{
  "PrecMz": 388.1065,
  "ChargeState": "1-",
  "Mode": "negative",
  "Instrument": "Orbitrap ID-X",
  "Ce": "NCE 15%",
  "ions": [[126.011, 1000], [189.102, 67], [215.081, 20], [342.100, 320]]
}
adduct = [M+HCOO]-
formula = C18H18ClN3O2
groups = lactam; urea; benzene ring; aryl chloride
smiles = O=C(Nc1cccc(N2CCCCC2=O)c1)Nc1ccccc1Cl
